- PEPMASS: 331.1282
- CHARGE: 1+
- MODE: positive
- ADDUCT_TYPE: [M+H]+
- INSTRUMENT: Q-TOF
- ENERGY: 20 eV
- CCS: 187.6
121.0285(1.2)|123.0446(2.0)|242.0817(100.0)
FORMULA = C17H18N2O5
PRECURSOR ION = C17H19N2O5+
RDBE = 10
GROUPS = carboxylic acid, amide, benzene ring, furan
SMILES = Cc1cc(C)c(C(=O)Nc2ccc(C(=O)NCCC(=O)O)cc2)o1
